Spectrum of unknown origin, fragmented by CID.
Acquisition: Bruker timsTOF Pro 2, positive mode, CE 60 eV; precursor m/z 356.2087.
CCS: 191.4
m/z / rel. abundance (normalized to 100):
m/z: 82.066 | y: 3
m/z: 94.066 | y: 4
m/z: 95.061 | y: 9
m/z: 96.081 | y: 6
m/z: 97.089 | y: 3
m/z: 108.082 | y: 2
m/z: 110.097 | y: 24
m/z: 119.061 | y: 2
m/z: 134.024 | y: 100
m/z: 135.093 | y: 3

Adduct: [M+H]+
Formula: C19H25N5O2
Groups: amide, tertiary amine, nitrile, piperidine, furan, pyrazole
Smiles: c1(C(=O)N(C)CC2CCCN(C)C2c2ccnn2C)cc(C#N)oc1C
